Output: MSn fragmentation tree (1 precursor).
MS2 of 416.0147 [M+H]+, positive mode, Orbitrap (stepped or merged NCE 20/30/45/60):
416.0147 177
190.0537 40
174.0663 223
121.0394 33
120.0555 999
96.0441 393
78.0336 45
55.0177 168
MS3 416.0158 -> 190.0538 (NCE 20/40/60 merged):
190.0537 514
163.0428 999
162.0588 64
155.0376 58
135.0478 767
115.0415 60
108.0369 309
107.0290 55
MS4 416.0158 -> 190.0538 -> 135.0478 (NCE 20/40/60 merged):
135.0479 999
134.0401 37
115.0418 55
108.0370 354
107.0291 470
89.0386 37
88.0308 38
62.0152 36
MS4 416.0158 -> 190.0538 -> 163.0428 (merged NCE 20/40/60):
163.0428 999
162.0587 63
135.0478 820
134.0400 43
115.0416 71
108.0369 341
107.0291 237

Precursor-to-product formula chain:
C17H12BrFN5O2+ -(C7H5BrN3O)-> C10H7FN2O+ -(C2HNO)-> C8H6FN+
C17H12BrFN5O2+ -(C7H5BrN3O)-> C10H7FN2O+ -(CHN)-> C9H6FNO+
Question: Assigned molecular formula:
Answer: C17H11BrFN5O2
Question: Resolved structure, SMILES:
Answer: c1ccc(-c2noc(CCc3nc(-c4cc(Br)ccc4F)no3)n2)nc1
